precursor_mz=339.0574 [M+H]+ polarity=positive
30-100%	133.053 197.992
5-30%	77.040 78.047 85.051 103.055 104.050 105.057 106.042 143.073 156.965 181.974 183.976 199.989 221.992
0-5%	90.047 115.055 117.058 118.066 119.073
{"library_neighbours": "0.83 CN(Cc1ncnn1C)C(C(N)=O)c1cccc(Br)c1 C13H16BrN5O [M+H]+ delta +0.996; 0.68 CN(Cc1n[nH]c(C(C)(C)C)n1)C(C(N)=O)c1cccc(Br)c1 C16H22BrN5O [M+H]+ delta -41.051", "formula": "C12H15BrN6O", "fragments": "221.992 C10H9BrN+; 197.992 C8H9BrN+; 183.976 C7H7BrN+; 181.974 C8H7Br+; 104.050 C7H6N+; 85.051 C2H5N4+; 78.047 C6H6+; 77.040 C6H5+", "groups": "amide, tertiary amine, benzene ring, aryl bromide", "smiles": "CN(Cc1nnn(C)n1)C(C(N)=O)c1cccc(Br)c1", "instrument": "Bruker timsTOF Pro 2", "collision_energy": "60 eV", "ccs": "169.7"}
